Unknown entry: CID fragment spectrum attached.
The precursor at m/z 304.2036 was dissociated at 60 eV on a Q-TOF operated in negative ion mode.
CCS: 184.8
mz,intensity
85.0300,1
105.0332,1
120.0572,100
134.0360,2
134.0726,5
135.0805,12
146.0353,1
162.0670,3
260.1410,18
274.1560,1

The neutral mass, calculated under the [M-H]- assumption, is 304.2036 + 1.0073 = 305.2109 Da.
Formula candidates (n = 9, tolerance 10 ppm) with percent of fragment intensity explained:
C17H27N3O2 +1.8 ppm, 100%
C15H32NO3P -3.6 ppm, 90%
C16H32ClNO2 -4.2 ppm, 88%
C10H24FN9O +6.9 ppm, 23%
C15H26F3N3 +9.8 ppm, 26%
The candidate C17H27N3O2 wins on explained fragment intensity; error +1.8 ppm, RDBE 6.
Assigned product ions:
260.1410 C14H18N3O2-, loss of C3H8
162.0670 C8H8N3O-, loss of C9H18O
134.0726 C7H8N3-, loss of C10H18O2
Possible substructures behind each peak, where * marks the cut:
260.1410 *C1OCCC1C(=O)Nc1ccc(N(CC)CC)nc1
Candidate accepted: n1cc(NC(=O)C2CCOC2C(C)C)ccc1N(CC)CC, C17H27N3O2.
